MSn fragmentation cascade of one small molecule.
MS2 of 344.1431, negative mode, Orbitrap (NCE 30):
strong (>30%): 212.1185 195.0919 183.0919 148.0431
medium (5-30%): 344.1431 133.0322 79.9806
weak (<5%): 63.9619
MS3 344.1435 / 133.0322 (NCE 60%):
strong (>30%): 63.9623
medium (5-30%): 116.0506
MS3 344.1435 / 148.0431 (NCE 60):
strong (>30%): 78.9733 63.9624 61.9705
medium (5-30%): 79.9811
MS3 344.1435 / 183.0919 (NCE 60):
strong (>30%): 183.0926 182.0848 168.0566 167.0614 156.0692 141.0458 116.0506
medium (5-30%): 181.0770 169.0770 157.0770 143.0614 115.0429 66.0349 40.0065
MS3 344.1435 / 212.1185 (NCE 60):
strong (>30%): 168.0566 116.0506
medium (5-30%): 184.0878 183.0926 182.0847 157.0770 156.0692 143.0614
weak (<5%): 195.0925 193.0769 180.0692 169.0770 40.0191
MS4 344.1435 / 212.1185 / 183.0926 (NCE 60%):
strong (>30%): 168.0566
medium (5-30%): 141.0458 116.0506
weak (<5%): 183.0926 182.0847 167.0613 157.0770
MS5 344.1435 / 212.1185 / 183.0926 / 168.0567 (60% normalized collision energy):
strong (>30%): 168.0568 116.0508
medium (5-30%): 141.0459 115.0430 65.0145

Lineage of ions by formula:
C18H22N3O2S-, minus C13H13N3 gives C5H9O2S-
C18H22N3O2S-, minus C13H12N2 gives C5H10NO2S-
C18H22N3O2S-, minus C6H11NO2S gives C12H11N2-
C18H22N3O2S-, minus C5H8O2S gives C13H14N3-, minus CH3N gives C12H11N2-
Adduct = [M-H]-
Formula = C18H23N3O2S
Smiles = O=S(=O)(CCC1CC1)N1CCCC1c1ncc(-c2ccccc2)[nH]1
